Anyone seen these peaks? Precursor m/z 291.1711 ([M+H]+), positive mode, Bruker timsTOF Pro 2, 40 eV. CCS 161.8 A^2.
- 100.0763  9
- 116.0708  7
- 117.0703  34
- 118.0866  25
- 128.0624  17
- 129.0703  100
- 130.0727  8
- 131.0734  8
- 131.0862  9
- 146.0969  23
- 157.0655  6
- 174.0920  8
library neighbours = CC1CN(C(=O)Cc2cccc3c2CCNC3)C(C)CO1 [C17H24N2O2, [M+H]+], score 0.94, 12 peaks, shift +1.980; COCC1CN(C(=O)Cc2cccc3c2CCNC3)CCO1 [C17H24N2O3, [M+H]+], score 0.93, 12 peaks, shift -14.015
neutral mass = 290.1630
candidate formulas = C16H22N2O3 (+2.7 ppm), C14H24F2N2S (+3.4 ppm), C14H19FN6 (-5.9 ppm), C13H26N2O3S (-8.9 ppm); 15 CHNOPSFCl formulas within 10 ppm
formula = C16H22N2O3
fragments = 146.0969 C10H12N+; 129.0703 C10H9+; 128.0624 C10H8+; 118.0866 C5H12NO2+; 117.0703 C9H9+
groups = amide; alcohol; secondary amine; benzene ring; morpholine
smiles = O=C(Cc1cccc2c1CCNC2)N1CCOC(CO)C1
name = 1-[2-(hydroxymethyl)morpholin-4-yl]-2-(1,2,3,4-tetrahydroisoquinolin-5-yl)ethan-1-one
